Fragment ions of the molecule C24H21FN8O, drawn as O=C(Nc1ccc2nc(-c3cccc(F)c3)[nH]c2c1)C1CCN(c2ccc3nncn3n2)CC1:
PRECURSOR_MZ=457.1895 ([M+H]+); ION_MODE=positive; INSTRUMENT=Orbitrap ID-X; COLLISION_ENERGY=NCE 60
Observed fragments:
Mass	Relative intensity	Ion
55.0542	7	C4H7+
67.0541	2	C5H7+
80.0493	3	C5H6N+
82.0649	24	C5H8N+
121.0507	15	C5H5N4+
136.0616	2	C5H6N5+
148.0616	100	C6H6N5+
164.0566	2
174.0775	18	C8H8N5+
202.1086	26	C10H12N5+
226.0775	5	C13H9FN3+
227.0853	2
228.0932	27	C13H11FN3+
230.1036	4	C11H12N5O+
240.0930	3	C14H11FN3+
